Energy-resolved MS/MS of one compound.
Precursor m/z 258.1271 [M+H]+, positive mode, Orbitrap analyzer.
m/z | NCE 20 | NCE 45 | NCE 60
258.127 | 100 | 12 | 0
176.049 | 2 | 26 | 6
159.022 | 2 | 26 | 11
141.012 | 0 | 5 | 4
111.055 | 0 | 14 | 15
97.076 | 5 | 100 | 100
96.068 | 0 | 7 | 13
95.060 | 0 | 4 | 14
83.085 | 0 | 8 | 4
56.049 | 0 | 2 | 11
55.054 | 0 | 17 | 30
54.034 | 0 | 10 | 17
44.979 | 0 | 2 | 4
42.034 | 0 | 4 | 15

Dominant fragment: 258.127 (C11H20N3O2S+) at low energy, 97.076 (C5H9N2+) at high energy.
FORMULA	C11H19N3O2S
SMILES	Cc1n[nH]c(C)c1S(=O)(=O)NCC1CCCC1
